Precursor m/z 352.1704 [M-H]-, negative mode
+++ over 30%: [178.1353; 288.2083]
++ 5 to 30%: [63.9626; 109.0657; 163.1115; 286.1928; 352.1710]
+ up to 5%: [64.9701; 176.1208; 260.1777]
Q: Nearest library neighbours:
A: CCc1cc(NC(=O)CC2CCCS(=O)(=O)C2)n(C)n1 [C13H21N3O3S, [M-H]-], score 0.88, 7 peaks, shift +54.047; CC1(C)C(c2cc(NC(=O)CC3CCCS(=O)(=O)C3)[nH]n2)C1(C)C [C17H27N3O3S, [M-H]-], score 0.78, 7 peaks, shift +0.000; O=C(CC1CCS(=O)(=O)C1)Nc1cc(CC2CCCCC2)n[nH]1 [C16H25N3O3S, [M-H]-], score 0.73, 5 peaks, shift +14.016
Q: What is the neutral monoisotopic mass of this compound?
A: 353.1773
Q: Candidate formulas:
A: C10H27N9OS2 (-0.9 ppm), C17H27N3O3S (+1.0 ppm), C12H22F3N7O2 (-2.9 ppm); 42 CHNOPSFCl formulas within 10 ppm
Q: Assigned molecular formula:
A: C17H27N3O3S
Q: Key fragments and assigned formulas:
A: 288.2083 C17H26N3O-, 178.1353 C10H16N3-, 63.9626 O2S-
Q: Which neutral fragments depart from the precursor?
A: O2S (sulfur dioxide) to 288.2083
Q: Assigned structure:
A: Cn1nc(C2CCCCC2)cc1NC(=O)CC1CCCS(=O)(=O)C1
Q: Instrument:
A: Bruker timsTOF Pro 2
Q: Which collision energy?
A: 40 eV
Q: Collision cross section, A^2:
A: 196.6
